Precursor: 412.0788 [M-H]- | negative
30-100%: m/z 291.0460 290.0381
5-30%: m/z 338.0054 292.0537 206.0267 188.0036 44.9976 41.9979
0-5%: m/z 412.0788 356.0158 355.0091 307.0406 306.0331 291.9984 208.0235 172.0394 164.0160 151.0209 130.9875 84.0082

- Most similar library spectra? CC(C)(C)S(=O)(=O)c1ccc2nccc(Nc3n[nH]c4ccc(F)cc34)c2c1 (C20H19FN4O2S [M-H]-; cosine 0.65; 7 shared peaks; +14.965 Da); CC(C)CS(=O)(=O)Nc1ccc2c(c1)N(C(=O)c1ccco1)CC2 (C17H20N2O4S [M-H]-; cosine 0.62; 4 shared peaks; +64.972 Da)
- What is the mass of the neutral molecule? 413.0868
- Predicted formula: C20H19N3O3S2
- Assign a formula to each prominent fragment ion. 338.0054 C16H8N3O2S2-, 292.0537 C16H10N3OS-, 290.0381 C16H8N3OS-
- Loss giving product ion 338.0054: C4H10O
- Functional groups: sulfone; phenol; aniline nitrogen; benzene ring; pyridine; thiazole
- What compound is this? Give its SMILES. CC(C)(C)S(=O)(=O)c1cc2c(Nc3ccc4scnc4c3)ccnc2cc1O
- MS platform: Orbitrap ID-X
- Energy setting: NCE 45
